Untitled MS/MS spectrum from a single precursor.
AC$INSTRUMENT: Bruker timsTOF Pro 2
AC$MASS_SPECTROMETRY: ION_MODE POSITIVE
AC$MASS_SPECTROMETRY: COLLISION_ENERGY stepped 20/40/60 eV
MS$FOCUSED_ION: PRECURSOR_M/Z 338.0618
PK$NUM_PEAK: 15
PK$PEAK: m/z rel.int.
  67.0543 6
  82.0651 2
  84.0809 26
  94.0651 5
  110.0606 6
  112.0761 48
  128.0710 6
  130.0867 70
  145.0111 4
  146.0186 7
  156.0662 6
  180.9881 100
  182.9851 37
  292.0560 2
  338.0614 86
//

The [M+H]+ assignment implies a neutral mass of 338.0618 - 1.0073 = 337.0545 Da.
Taking C16H16ClNO3S from the 98 candidates at 10 ppm (+1.7 ppm error, RDBE 9).
Product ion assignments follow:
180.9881 C9H6ClS+, loss of C7H11NO3
156.0662 C7H10NO3+, loss of C9H7ClS
146.0186 C9H6S+, loss of C7H11ClNO3
130.0867 C6H12NO2+, loss of C10H5ClOS
128.0710 C6H10NO2+, loss of C10H7ClOS
112.0761 C6H10NO+, loss of C10H7ClO2S
110.0606 C6H8NO+, loss of C10H9ClO2S
84.0809 C5H10N+, loss of C11H7ClO3S; tetrahydropyridinium (piperidine type)
67.0543 C5H7+, loss of C11H10ClNO3S
This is 1-[2-(5-chloro-1-benzothiophen-3-yl)acetyl]piperidine-4-carboxylic acid (C16H16ClNO3S): O=C(O)C1CCN(C(=O)Cc2csc3ccc(Cl)cc23)CC1
